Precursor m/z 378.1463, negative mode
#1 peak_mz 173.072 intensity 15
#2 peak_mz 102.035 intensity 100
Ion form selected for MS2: [M-H]-
Which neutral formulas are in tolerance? C21H21N3O4 (+1.0 ppm), C16H22ClN7O2 (+3.2 ppm), C12H27ClFN3O7 (+3.7 ppm), C11H24F3N5O4S (+9.1 ppm); 94 CHNOPSFCl formulas within 10 ppm
Which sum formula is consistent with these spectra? C21H21N3O4
Write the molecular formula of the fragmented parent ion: C21H20N3O4-
Inferred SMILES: c12ccccc1c(C(=O)OCC(=O)Nc1ccccc1CC)nn(CC)c2=O
Instrument: Bruker timsTOF Pro 2
Which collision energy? 40 eV
Collision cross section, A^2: 195.9
